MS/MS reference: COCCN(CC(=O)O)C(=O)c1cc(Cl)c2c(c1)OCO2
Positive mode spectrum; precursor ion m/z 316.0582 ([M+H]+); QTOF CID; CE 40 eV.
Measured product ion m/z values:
s, 30-100%	182.986 [C8H4ClO3+]
m, 5-30%	99.000 [C5H4Cl+] 154.990 [C7H4ClO2+]
w, 0-5%	284.034 [C12H11ClNO5+]
CCS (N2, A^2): 167.0
